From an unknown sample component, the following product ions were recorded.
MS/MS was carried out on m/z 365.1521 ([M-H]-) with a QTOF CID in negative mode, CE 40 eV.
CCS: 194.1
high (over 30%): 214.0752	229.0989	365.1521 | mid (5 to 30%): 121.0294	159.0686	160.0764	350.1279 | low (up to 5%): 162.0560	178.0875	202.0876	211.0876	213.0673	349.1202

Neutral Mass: 366.1580
Fragments: 350.1279 C20H18N2O4-; 229.0989 C13H13N2O2-; 214.0752 C12H10N2O2-; 160.0764 C10H10NO-; 121.0294 C7H5O2-
Neutral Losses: CH3 (a methyl radical) to 350.1279
Formula: C21H22N2O4
Groups: amide, lactam, methoxy, benzene ring
Smiles: COc1ccc2c(c1)OCCN(C(=O)c1ccc3c(c1)NC(=O)C3(C)C)C2
